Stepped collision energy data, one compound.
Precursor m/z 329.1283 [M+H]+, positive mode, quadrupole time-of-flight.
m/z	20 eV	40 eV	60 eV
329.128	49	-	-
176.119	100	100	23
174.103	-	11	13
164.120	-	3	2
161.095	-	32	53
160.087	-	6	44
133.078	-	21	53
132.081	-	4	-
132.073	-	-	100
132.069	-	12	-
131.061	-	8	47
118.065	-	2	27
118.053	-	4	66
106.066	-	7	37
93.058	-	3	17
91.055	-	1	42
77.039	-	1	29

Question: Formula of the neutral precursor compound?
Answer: C16H17ClN6
Question: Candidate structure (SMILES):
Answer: CN(C)c1ccc(C2CCCN2c2ncc(C#N)cc2Cl)nn1
